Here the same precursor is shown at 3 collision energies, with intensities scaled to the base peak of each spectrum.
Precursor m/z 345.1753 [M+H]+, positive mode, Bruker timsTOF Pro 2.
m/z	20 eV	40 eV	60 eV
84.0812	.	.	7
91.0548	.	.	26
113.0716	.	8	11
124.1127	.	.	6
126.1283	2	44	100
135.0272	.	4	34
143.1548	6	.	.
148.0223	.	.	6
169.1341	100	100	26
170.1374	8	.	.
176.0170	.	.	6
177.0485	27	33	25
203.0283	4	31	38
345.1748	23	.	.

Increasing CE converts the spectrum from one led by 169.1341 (C9H17N2O+) to one led by 126.1283 (C8H16N+).
1. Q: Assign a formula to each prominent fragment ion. 203.0283 C10H7N2OS+; 177.0485 C9H9N2S+; 169.1341 C9H17N2O+; 126.1283 C8H16N+; 113.0716 C5H9N2O+; 91.0548 C7H7+
2. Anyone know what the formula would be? C18H24N4OS
3. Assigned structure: CC(CN1CCCCC1)NC(=O)Nc1nc(-c2ccccc2)cs1
